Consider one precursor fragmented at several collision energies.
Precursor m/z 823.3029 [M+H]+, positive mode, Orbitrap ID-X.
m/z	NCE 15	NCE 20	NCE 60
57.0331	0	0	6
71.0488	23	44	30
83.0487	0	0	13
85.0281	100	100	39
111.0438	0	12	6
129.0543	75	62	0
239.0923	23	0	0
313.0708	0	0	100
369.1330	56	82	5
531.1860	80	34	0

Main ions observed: 531.1860 C27H31O11+, 369.1330 C21H21O6+, 239.0923 C12H15O5+, 129.0543 C6H9O3+, 111.0438 C6H7O2+, 85.0281 C4H5O2+, 83.0487 C5H7O+, 71.0488 C4H7O+
Composition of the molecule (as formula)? C39H50O19
SMILES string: COc1ccc(-c2oc3c(CC=C(C)C)c(OC4OC(CO)C(O)C(O)C4O)cc(O)c3c(=O)c2OC2OC(C)C(O)C(O)C2OC2OC(C)C(O)C(O)C2O)cc1
Name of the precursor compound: Epimedin C
What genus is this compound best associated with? Epimedium
